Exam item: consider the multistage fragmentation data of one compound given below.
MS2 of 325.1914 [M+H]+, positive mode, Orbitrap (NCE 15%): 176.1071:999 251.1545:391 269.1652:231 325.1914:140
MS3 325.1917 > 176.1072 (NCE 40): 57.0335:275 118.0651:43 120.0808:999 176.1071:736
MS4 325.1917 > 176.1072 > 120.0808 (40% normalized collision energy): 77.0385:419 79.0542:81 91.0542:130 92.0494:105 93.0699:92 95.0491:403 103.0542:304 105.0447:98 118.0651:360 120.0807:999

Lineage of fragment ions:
C20H25N2O2+ -(C9H11NO)-> C11H14NO+ -(C3H4O)-> C8H10N+
1. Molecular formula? C20H24N2O2
2. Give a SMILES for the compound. CCC(=O)N(CCN(C(=O)CC)c1ccccc1)c1ccccc1
3. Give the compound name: N-phenyl-N-[2-(propionylanilino)ethyl]propanamide
